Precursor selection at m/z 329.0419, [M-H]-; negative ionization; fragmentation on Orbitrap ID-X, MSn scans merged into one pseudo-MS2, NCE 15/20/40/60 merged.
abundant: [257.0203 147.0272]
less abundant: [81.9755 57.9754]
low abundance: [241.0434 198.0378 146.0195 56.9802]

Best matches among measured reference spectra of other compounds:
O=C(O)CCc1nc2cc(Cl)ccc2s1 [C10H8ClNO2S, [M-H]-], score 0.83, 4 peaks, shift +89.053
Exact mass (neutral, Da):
330.0497
Assigned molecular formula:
C16H14N2O2S2
To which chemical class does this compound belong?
Thienopyrimidines
Structure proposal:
Cc1ccc(-c2csc3ncnc(SCCC(=O)O)c23)cc1
What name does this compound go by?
TTP 22
